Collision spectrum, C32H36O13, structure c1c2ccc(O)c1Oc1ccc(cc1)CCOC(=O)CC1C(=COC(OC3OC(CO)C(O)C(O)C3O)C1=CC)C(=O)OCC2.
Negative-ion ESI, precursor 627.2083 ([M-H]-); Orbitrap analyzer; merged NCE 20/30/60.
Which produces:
395.1118: 100 [C22H19O7-],
69.0343: 66 [C4H5O-],
111.0086: 47 [C5H3O3-],
139.0033: 45 [C6H3O4-],
95.0499: 42 [C6H7O-],
465.1536: 37 [C26H25O8-],
139.0399: 30 [C7H7O3-],
113.0241: 21 [C5H5O3-],
255.1020: 20,
343.1166: 15,
59.0135: 14 [C2H3O2-],
369.1299: 13
